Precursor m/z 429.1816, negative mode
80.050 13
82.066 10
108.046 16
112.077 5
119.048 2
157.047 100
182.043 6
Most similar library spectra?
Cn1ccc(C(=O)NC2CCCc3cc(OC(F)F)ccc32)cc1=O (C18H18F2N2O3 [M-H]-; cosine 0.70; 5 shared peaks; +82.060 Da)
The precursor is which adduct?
[M+HCOO]-
Calc. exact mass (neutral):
384.1861
Formulas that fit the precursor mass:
C17H31ClF2N2OS (+5.3 ppm), C24H29ClO2 (-5.8 ppm), C13H21F5N8 (+6.4 ppm), C19H26F2N2O4 (-6.9 ppm), C20H30ClFN2S (+8.3 ppm); 79 CHNOPSFCl formulas within 10 ppm
Chemical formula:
C19H26F2N2O4
Fragment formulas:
182.043 C9H6F2NO-; 157.047 C8H7F2O-; 108.046 C6H6NO-; 82.066 C5H8N-; 80.050 C5H6N-
Give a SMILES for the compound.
COC1(CNC(=O)NC2CCCc3cc(OC(F)F)ccc32)CCOCC1
Instrument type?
Bruker timsTOF Pro 2
Energy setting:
60 eV
CCS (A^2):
203.6
